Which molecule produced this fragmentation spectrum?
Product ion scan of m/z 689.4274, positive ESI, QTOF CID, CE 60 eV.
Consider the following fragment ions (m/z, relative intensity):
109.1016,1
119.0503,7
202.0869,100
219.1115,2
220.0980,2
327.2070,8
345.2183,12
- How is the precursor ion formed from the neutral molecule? [2M+H]+
- Monoisotopic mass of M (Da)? 344.2100
- Assign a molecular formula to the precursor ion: C40H57N4O6+
- Note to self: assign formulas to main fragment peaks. 345.2183 C20H29N2O3+; 327.2070 C20H27N2O2+; 202.0869 C12H12NO2+; 119.0503 C8H7O+
- Suggest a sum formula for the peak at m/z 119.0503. C8H7O+
- Which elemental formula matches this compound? C20H28N2O3
- From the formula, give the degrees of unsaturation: 8
- Which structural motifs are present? amide, lactam, alcohol, benzene ring
- Deduced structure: C1(CO)CCCC(CNC(=O)c2cccc(CN3CCCC3=O)c2)C1
